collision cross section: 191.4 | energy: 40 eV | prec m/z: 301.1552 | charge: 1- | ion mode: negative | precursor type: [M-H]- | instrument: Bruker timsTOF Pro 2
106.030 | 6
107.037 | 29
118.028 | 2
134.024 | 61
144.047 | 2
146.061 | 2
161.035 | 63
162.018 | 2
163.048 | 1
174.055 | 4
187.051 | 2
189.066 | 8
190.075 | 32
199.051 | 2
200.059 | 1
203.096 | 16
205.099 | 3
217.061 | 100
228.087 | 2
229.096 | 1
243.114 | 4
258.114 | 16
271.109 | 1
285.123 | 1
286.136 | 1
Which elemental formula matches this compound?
C17H22N2O3
Write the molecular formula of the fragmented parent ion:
C17H21N2O3-
Major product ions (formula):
258.114 C15H16NO3-, 217.061 C11H9N2O3-, 203.096 C12H13NO2-, 190.075 C10H10N2O2-, 161.035 C8H5N2O2-
Structural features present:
amide, methoxy, benzene ring
Best-matching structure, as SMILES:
COc1ccc(NC(=O)C2CCCC2)c(C(=O)NC2CC2)c1
